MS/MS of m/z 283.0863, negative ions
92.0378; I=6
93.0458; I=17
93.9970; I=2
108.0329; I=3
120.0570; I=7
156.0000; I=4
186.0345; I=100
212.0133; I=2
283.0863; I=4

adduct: [M-H]-
formula: C11H16N4O3S
fragments: 186.0345 C6H8N3O2S-; 156.0000 C5H4N2O2S-; 120.0570 C6H6N3-; 93.0458 C5H5N2-; 92.0378 C5H4N2-
groups: sulfonamide, urea, pyridine
smiles: CNS(=O)(=O)c1ccc(NC(=O)NC2CCC2)nc1
instrument: Bruker timsTOF Pro 2
collision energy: stepped 20/40/60 eV
